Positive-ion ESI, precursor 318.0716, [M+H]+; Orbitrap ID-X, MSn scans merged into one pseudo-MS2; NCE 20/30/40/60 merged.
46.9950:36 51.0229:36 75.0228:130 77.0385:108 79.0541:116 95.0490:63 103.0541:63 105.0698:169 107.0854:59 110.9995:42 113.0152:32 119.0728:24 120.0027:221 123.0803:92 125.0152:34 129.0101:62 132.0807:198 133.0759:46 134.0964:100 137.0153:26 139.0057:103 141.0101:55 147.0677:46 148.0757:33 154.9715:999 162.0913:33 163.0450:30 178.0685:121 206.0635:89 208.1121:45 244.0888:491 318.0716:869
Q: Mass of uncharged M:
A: 317.0641
Q: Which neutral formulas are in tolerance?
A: C17H16ClNOS (+0.7 ppm), C15H9F6N (+1.3 ppm), C7H14ClF2N7OS (+1.9 ppm), C12H16ClF4NS (+4.8 ppm); 29 CHNOPSFCl formulas within 5 ppm
Q: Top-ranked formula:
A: C17H16ClNOS
Q: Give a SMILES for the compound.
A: Cc1cc(C)cc(N2C(=O)CSC2c2ccccc2Cl)c1
